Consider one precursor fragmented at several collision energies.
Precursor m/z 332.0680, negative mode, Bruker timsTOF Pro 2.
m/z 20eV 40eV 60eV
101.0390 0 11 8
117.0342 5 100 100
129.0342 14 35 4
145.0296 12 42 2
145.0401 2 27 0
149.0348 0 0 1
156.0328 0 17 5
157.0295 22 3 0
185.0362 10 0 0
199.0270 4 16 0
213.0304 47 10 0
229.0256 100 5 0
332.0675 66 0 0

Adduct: [M-H]-
Fragments: 157.0295 C10H5O2-; 145.0401 C8H5N2O-; 145.0296 C9H5O2-; 129.0342 C9H5O-; 117.0342 C8H5O-; 101.0390 C8H5-
Formula: C18H11N3O4
Smiles: O=C(Nc1nonc1-c1ccccc1)c1cc2ccccc2oc1=O
